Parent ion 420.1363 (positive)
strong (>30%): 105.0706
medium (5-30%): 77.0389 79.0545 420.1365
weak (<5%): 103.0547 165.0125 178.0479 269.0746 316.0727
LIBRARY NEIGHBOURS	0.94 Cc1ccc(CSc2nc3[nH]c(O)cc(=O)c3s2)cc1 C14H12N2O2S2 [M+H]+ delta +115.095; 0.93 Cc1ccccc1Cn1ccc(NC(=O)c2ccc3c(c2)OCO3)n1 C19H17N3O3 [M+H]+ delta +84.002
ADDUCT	[M+H]+
FORMULA	C21H20F3N3OS
FRAGMENTS	103.0547 C8H7+; 79.0545 C6H7+; 77.0389 C6H5+
SMILES	Cc1ccc(Cn2nc(C)c3cc(C(=O)N4CC=C(C(F)(F)F)CC4)sc32)cc1
INSTRUMENT	Bruker timsTOF Pro 2
COLLISION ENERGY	stepped 20/40/60 eV
CCS	205.4
